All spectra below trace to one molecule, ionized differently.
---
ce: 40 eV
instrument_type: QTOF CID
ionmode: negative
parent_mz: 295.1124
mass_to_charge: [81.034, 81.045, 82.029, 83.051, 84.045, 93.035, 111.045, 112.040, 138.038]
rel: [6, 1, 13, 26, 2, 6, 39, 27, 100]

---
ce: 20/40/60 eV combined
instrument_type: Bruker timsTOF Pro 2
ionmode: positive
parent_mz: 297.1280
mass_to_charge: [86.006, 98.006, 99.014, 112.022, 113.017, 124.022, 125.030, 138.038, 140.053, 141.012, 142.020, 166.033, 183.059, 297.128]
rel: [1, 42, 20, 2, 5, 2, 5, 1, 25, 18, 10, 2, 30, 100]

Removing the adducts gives 296.1197 from 295.1124 as [M-H]-, 296.1207 from 297.1280 as [M+H]+.
- Anyone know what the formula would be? C14H20N2O3S
- Identify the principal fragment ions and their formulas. from the [M-H]- precursor, 138.038 C7H8NS-; 112.040 C5H6NO2-; 111.045 C6H7O2-; 83.051 C5H7O-; 82.029 C4H4NO-
- Can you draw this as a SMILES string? O=C(NC1(CCO)CCOC1)c1cnc(CC2CC2)s1
